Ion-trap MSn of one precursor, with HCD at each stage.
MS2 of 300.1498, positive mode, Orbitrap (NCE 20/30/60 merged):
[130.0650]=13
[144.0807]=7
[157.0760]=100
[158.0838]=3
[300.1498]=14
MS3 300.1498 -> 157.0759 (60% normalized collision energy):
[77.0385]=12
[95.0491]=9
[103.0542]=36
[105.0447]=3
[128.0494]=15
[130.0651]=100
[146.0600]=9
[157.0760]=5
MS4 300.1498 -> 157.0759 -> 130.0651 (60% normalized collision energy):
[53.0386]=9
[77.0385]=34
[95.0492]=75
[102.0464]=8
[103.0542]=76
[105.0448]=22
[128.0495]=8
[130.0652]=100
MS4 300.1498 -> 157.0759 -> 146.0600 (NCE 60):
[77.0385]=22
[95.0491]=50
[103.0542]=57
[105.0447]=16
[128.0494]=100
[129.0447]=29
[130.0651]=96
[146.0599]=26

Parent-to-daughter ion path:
C20H18N3+ -(C10H9N)-> C10H9N2+ -(CHN)-> C9H8N+
Question: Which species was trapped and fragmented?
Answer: [M+H]+
Question: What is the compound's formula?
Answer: C20H17N3
Question: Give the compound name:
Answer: bis(quinolylmethyl)amine
Question: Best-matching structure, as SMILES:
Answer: c1ccc2nc(CNCc3ccc4ccccc4n3)ccc2c1
